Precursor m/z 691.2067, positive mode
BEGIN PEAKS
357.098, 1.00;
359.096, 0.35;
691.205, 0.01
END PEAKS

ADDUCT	[2M+Na]+
FORMULA	C17H19ClN2O3
INSTRUMENT	Bruker timsTOF Pro 2
COLLISION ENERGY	20/40/60 eV combined
CCS	250.6
